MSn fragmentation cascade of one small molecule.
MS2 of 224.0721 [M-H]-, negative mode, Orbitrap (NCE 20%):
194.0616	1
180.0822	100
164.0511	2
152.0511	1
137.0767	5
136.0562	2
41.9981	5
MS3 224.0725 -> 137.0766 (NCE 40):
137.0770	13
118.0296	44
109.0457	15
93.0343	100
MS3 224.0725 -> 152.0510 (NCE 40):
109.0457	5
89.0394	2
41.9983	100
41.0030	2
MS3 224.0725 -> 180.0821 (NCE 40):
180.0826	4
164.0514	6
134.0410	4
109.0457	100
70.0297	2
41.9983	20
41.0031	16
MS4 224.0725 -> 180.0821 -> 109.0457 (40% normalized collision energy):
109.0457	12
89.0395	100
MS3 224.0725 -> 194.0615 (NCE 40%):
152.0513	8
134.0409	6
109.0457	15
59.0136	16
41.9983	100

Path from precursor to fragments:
C11H11FNO3- -(FH5O3)-> C11H6N-
C11H11FNO3- -(CO2)-> C10H11FNO- -(C3H5NO)-> C7H6F-
C11H11FNO3- -(CH2O)-> C10H9FNO2-
{"formula": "C11H12FNO3", "smiles": "CC(=O)NC(C(=O)O)c1ccc(F)c(C)c1"}
